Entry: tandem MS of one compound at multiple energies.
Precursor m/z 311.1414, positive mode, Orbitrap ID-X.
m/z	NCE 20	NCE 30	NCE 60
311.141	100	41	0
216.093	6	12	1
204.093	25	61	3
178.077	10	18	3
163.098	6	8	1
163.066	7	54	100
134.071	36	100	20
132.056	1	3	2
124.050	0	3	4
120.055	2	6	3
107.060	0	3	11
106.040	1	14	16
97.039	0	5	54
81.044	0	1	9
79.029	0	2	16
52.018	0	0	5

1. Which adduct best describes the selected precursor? [M+H]+
2. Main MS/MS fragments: 216.093 C12H11FN3+; 204.093 C11H11FN3+; 178.077 C9H9FN3+; 134.071 C7H8N3+; 107.060 C6H7N2+; 106.040 C5H4N3+; 79.029 C4H3N2+
3. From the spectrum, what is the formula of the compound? C16H15FN6
4. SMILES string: CN(c1ncnc2ccc(F)cc12)C1CN(c2cnccn2)C1
